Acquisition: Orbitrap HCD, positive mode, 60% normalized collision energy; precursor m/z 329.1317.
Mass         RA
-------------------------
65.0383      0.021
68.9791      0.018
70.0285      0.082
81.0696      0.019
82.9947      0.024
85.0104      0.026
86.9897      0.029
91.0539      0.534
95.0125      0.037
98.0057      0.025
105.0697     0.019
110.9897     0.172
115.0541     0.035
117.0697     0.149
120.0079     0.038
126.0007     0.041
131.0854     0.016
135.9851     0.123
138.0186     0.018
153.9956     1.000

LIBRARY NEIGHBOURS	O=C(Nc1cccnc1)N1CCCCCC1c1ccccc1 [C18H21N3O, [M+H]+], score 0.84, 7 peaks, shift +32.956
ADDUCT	[M+H]+
CANDIDATE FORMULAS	C18H20N2O2S (-0.4 ppm), C10H24N4O4S2 (+1.6 ppm), C19H21O3P (+4.9 ppm); 28 CHNOPSFCl formulas within 5 ppm
FORMULA	C18H20N2O2S
GROUPS	amide; benzene ring; pyrrolidine; thiophene
SMILES	c1ccc(CCC2CCCN2C(=O)c2cc(C(N)=O)cs2)cc1
